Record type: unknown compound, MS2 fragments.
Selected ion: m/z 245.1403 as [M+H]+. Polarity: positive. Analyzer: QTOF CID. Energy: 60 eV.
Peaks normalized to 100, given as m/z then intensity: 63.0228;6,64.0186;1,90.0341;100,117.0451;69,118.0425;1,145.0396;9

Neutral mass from [M+H]+: 245.1403 - 1.0073 = 244.1330 Da.
At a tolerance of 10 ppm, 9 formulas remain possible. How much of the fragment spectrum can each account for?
C5H18ClFN8 +1.3 ppm, 5%
C13H16N4O +2.5 ppm, 100%
C8H16F4N4 +7.8 ppm, 5%
Formula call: C13H16N4O | +2.5 ppm | RDBE 8
Main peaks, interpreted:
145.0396 C8H5N2O+, loss of C5H12N2
117.0451 C7H5N2+, loss of C6H12N2O
Bond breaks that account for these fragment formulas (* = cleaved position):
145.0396 *C(=O)c1ccc2[nH]ncc2c1
117.0451 *c1ccc2[nH]ncc2c1
Everything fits CC1CNCCN1C(=O)c1ccc2[nH]ncc2c1, a C13H16N4O molecule.
